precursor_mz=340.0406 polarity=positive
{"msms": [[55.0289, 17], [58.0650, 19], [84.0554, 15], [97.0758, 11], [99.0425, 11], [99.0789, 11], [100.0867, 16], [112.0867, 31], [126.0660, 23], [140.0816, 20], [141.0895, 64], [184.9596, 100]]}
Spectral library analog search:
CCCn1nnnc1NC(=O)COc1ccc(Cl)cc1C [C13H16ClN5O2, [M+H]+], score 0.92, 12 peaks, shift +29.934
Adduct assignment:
[M+H]+
Computed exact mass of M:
339.0331
Candidate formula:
C12H14BrN5O2
Putative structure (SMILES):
c1cc(OCC(=O)Nc2nnnn2CCC)ccc1Br
Instrument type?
Orbitrap ID-X
Energy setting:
NCE 30%
